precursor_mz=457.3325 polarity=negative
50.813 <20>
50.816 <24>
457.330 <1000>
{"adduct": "[M-H]-", "formula": "C29H46O4", "instrument": "Orbitrap ID-X", "collision_energy": "20% (normalized)"}
